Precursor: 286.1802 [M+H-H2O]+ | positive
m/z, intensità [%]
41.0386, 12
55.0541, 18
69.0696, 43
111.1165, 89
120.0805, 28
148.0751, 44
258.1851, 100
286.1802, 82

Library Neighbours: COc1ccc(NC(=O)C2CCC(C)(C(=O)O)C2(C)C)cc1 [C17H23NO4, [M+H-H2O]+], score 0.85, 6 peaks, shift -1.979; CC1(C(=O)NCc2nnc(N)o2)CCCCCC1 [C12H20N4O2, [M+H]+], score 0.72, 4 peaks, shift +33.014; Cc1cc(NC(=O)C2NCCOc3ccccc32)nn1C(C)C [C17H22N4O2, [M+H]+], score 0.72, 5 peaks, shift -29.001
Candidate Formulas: C18H25NO3 (+0.1 ppm), C16H27F2NS (+0.9 ppm), C8H23F2N7O3 (+1.5 ppm), C12H26N5O2P (+3.6 ppm), C15H26FNO4 (-3.6 ppm); 8 CHNOPSFCl formulas within 5 ppm
Formula: C18H25NO3
Fragments: 258.1851 C17H24NO+; 148.0751 C9H10NO+; 120.0805 C8H10N+; 111.1165 C8H15+; 69.0696 C5H9+
Smiles: Cc1ccc(NC(=O)C2CCC(C)(C(=O)O)C2(C)C)cc1C
Instrument: Orbitrap ID-X, MSn scans merged into one pseudo-MS2
Collision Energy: stepped or merged NCE 20/30/40/60
